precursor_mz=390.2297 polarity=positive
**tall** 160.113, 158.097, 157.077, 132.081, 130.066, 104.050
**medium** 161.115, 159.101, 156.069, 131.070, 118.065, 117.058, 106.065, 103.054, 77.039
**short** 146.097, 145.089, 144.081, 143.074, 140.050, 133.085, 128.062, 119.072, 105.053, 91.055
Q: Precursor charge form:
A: [M+H]+
Q: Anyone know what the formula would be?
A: C23H27N5O
Q: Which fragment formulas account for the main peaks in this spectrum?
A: 160.113 C11H14N+, 158.097 C11H12N+, 157.077 C10H9N2+, 132.081 C9H10N+, 130.066 C9H8N+
Q: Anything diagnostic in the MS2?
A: 77.039 = phenyl
Q: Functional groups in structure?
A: aniline nitrogen, urea, benzene ring, piperidine, pyrazole
Q: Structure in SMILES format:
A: N(C)(C(=O)NCc1ccccc1-n1cccn1)C1CCCN(c2ccccc2)C1
Q: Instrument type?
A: Bruker timsTOF Pro 2
Q: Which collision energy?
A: 60 eV
Q: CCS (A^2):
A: 194.5
